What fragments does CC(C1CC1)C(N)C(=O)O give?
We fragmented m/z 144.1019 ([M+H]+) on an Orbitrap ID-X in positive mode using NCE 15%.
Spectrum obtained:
peak_mz: 55.0541 69.0332 71.0853 74.0234 81.0696 98.0962 100.1119 109.0646 127.0752 144.1018
Abundance: 2 2 3 49 16 100 4 15 10 13
label: [C4H7+] [C4H5O+] [C5H11+] [C2H4NO2+] [C6H9+] [C6H12N+] [C6H14N+] [C7H9O+] [C7H11O2+] [C7H14NO2+]
